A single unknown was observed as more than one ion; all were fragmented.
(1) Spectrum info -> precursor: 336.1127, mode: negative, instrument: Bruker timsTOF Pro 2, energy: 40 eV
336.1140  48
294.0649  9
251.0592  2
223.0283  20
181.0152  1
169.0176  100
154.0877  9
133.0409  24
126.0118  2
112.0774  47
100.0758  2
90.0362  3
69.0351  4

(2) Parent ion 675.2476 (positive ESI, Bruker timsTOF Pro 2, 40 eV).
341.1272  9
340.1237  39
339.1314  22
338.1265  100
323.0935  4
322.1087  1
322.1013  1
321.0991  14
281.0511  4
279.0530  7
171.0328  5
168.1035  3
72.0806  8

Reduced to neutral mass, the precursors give 337.1200 from 336.1127 as [M-H]-; 337.1202 from 675.2476 as [2M+H]+.
{"formula": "C16H20ClN3O3", "fragments": "from the [2M+H]+ precursor, 338.1265 C16H21ClN3O3+; 279.0530 C13H12ClN2O3+; 171.0328 C7H8ClN2O+; 168.1035 C9H14NO2+; 72.0806 C4H10N+", "smiles": "CC(C)N1CC(C(=O)Nc2ccc(C(N)=O)c(Cl)c2)CCC1=O"}
